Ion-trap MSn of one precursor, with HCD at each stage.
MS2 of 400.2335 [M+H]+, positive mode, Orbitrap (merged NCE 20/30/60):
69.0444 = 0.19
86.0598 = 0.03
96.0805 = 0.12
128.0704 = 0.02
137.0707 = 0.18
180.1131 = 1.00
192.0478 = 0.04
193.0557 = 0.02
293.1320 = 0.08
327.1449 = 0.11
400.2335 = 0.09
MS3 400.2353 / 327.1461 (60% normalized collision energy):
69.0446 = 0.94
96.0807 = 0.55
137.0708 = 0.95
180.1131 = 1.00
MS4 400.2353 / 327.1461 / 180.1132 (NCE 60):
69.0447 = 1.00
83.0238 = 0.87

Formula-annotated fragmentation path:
C21H30N5O3+, minus C4H11N gives C17H19N4O3+, minus C8H5NO2 gives C9H14N3O+
FORMULA	C21H29N5O3
SMILES	Cc1noc(C2CCN(CC(=O)Nc3ccccc3C(=O)NCC(C)C)CC2)n1
